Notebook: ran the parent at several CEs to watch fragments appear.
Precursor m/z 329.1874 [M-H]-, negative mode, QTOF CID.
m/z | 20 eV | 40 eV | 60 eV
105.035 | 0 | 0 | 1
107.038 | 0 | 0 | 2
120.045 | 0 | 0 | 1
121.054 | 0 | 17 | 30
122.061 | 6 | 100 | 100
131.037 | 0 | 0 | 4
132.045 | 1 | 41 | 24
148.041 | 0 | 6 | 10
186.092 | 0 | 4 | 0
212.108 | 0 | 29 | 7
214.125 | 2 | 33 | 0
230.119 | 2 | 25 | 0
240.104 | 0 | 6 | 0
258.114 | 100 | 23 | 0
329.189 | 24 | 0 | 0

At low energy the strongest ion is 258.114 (C15H16NO3-), but at high energy 122.061 (C7H8NO-) outgrows it.
Formula: C19H26N2O3
Smiles: Cc1ccc(O)c(NC(=O)C2CCCCC2C(=O)N2CCCC2)c1
